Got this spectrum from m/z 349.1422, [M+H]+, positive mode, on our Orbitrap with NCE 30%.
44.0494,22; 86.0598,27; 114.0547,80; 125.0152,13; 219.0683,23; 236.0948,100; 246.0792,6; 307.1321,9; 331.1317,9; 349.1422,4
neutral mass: 348.1353
candidate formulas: C23H21FS (+0.4 ppm), C17H21ClN4O2 (-1.1 ppm), C20H19F3O2 (+3.5 ppm); 42 CHNOPSFCl formulas within 5 ppm
formula: C17H21ClN4O2
smiles: CC(=O)N(C)CC(=O)NCCc1cn(Cc2ccc(Cl)cc2)cn1
